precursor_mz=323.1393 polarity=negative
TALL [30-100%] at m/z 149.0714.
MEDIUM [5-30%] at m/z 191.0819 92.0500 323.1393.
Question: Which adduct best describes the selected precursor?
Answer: [M-H]-
Question: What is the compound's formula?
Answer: C19H20N2O3
Question: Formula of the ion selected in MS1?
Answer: C19H19N2O3-
Question: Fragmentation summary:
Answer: 191.0819 C10H11N2O2-; 149.0714 C8H9N2O-; 92.0500 C6H6N-
Question: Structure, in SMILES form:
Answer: CNC(=O)c1cccc(NC(=O)CC2OCCc3ccccc32)c1
Question: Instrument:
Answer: Orbitrap ID-X
Question: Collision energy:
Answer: NCE 20/30/60 merged
